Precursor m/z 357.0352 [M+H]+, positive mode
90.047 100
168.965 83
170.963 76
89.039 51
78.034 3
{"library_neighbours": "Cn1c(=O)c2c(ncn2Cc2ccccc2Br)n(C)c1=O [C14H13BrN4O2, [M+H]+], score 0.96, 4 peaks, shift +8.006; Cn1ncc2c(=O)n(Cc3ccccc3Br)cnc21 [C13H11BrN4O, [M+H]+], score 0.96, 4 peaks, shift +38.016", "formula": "C16H13BrN4O", "fragments": "168.965 C7H6Br+; 90.047 C7H6+; 89.039 C7H5+", "smiles": "O=C(Nc1ccnn1Cc1ccccc1Br)c1cccnc1", "name": "N-{1-[(2-bromophenyl)methyl]-1H-pyrazol-5-yl}pyridine-3-carboxamide", "instrument": "Bruker timsTOF Pro 2", "collision_energy": "60 eV", "ccs": "172.1"}
